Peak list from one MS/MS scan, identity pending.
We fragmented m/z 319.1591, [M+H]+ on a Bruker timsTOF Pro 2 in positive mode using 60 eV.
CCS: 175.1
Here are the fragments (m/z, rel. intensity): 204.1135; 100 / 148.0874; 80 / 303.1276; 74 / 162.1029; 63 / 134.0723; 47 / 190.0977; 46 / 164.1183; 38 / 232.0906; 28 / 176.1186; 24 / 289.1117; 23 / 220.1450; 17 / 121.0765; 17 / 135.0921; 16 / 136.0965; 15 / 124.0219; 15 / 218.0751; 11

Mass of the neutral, [M+H]+ basis: 319.1591 - 1.0073 = 318.1518 Da
Taking C16H22N4OS from the 32 candidates at 10 ppm (+1.2 ppm error, RDBE 8).
Sub-formulas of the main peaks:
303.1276 C15H19N4OS+, loss of CH4
289.1117 C14H17N4OS+, loss of C2H6
204.1135 C11H14N3O+, loss of C5H9NS
190.0977 C10H12N3O+, loss of C6H11NS
176.1186 C10H14N3+, loss of C6H9NOS
164.1183 C9H14N3+, loss of C7H9NOS
162.1029 C9H12N3+, loss of C7H11NOS
148.0874 C8H10N3+, loss of C8H13NOS
134.0723 C7H8N3+, loss of C9H15NOS
Cleavage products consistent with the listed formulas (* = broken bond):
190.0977 *OCCN(*)c1cc(C(C)(C)C)ncn1
148.0874 *N(*)c1cc(C(C)(C)C)ncn1
Verdict: Cc1csc(C2CN(c3cc(C(C)(C)C)ncn3)CCO2)n1 (formula C16H22N4OS).
